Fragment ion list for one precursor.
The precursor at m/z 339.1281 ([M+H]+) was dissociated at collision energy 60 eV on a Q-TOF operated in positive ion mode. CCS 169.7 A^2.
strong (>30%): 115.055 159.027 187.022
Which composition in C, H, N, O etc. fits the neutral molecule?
C18H18N4OS
Report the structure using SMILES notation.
O=C(c1sccc1-c1ccccc1)N1CCC(n2cncn2)CC1
